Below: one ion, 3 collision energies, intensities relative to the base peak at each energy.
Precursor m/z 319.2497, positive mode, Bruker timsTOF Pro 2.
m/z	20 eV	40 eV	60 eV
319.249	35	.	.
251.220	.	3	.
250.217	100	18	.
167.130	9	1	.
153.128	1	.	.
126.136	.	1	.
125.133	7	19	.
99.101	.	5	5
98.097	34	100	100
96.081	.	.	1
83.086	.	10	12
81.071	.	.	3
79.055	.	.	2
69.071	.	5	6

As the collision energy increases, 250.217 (C16H28NO+) gives way to 98.097 (C6H12N+) as the dominant ion.
ADDUCT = [M+H]+
FRAGMENTS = 250.217 C16H28NO+; 125.133 C9H17+; 98.097 C6H12N+; 83.086 C6H11+
FORMULA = C18H30N4O
SMILES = CC1CC(C(=O)N2CCCC(n3ccnn3)CC2)CC(C)(C)C1
